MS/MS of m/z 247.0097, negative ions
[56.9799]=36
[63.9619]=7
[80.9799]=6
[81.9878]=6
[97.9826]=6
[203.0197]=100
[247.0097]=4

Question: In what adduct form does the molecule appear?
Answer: [M-H]-
Question: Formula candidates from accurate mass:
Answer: C11H11Cl2FO (-0.5 ppm), C12H9ClN2S (-2.1 ppm), C9H12O4S2 (-2.9 ppm), C8H7F2N2O3P (+3.0 ppm); 15 CHNOPSFCl formulas within 5 ppm
Question: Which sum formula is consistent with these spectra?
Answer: C9H12O4S2
Question: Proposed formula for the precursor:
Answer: C9H11O4S2-
Question: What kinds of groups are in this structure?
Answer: carboxylic acid, sulfone, thiophene
Question: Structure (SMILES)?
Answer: CC(C)(C)S(=O)(=O)c1ccc(C(=O)O)s1
Question: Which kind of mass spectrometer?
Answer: Orbitrap ID-X
Question: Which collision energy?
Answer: merged NCE 15/20/60
